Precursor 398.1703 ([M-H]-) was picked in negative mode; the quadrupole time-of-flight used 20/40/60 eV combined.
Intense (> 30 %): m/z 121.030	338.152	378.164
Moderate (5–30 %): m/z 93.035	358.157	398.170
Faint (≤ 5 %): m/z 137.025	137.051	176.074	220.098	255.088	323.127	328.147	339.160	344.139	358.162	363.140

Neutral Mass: 399.1770
Precursor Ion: C19H23F3N3O3-
Neutral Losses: FH (hydrogen fluoride) to 378.164
Formula: C19H24F3N3O3
Groups: phenol, methoxy, tertiary amine, benzene ring, morpholine, pyrazole, trifluoromethyl
Smiles: COc1ccc(CN2CCOCC2c2c(C)nn(CC(F)(F)F)c2C)cc1O
